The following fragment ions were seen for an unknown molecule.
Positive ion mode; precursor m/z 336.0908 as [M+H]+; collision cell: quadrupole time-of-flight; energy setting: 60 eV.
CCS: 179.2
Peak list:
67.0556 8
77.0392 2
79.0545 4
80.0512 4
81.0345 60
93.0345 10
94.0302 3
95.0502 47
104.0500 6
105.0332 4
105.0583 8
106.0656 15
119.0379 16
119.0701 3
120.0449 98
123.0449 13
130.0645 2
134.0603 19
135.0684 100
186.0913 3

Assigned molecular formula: C16H17NO5S. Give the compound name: 3-(furan-3-yl)-1-(6-methanesulfonyl-3,4-dihydro-2H-1,4-benzoxazin-4-yl)propan-1-one. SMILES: CS(=O)(=O)c1ccc2c(c1)N(C(=O)CCc1ccoc1)CCO2.
